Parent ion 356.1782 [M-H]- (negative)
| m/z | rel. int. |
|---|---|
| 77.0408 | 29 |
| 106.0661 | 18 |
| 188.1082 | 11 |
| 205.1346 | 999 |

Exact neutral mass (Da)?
357.1853
Neutral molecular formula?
C20H24FN3O2
Key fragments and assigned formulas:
205.1346 C12H17N2O-
Annotated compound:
N-benzyl-2-({[(4-fluorophenyl)methyl]carbamoyl}amino)pentanamide
Structure, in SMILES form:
CCCC(NC(=O)NCc1ccc(F)cc1)C(=O)NCc1ccccc1
Instrument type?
Bruker timsTOF Pro 2
Which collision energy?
20/40/60 eV combined
Collision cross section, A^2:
189.5
